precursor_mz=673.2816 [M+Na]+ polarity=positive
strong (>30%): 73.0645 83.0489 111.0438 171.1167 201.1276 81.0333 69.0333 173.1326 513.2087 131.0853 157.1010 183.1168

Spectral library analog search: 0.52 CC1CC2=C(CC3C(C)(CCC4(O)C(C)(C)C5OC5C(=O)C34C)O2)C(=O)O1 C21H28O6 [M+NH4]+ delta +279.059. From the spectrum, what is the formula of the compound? C33H46O13. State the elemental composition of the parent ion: C33H46NaO13+. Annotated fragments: 111.0438 C6H7O2+; 83.0489 C5H7O+; 73.0645 C4H9O+. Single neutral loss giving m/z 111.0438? C27H39NaO11. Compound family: Organic acids and derivatives > Carboxylic acids and derivatives > Pentacarboxylic acids and derivatives. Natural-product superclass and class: Terpenoids > Diterpenoids. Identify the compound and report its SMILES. CCC(C)(OC(C)=O)C(=O)OC1C(OC(C)=O)CC2C(C)(C3CC4C=COC4O3)C(C)CC(OC(C)=O)C2(COC(C)=O)C12CO2. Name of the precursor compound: Clerodendrin b acetate. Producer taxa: Volkameria inermis. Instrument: Orbitrap ID-X. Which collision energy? NCE 45.
